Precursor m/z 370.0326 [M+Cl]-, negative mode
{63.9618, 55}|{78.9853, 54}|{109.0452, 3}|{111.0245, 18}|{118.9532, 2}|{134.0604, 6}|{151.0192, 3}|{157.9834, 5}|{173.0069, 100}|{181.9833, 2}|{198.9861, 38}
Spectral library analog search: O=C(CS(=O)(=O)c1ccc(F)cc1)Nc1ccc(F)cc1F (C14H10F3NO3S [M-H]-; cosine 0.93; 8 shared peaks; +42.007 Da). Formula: C16H14FNO4S. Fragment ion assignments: 134.0604 C8H8NO-, 78.9853 CH3O2S-, 63.9618 O2S-. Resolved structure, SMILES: CC(=O)c1cccc(NC(=O)CS(=O)(=O)c2ccc(F)cc2)c1. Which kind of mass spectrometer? Orbitrap ID-X. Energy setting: NCE 60.
